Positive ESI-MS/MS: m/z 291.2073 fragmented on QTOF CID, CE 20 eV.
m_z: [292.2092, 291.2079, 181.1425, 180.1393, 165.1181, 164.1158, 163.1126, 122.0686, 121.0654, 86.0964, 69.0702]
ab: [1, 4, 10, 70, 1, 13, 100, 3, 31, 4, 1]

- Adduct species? [M+H]+
- Neutral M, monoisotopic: 290.1994
- Which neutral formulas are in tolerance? C10H26N8S (-0.3 ppm), C17H26N2O2 (+2.1 ppm), C16H31ClO2 (-4.3 ppm); 8 CHNOPSFCl formulas within 10 ppm
- What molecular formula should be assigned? C17H26N2O2
- Functional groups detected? urea; benzene ring
- What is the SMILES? C(CNC(=O)NC1CC(C)C1)c1cccc(OCCC)c1
